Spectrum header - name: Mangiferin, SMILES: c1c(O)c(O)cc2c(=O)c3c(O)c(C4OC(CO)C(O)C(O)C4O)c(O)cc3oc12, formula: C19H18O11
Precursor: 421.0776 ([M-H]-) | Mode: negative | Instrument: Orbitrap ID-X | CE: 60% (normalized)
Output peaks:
big peaks (30-100%) at m/z 258.0155; 259.0233; 271.0232; 272.0311; 285.0388; 301.0336.
mid-size peaks (5-30%) at m/z 109.0291; 215.0341; 243.0286; 273.0389; 298.0100; 331.0440.
